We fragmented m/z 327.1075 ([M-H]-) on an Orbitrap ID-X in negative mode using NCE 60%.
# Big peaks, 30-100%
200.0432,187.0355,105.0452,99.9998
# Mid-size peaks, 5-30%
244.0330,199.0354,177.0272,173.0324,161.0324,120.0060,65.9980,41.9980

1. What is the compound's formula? C14H15F3N4O2
2. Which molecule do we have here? N-(3-Tert-butyl-1,2-oxazol-5-yl)-2-methyl-6-(trifluoromethyl)pyrimidine-4-carboxamide
3. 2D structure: FC(F)(F)c1cc(C(=O)Nc2cc(C(C)(C)C)no2)nc(C)n1
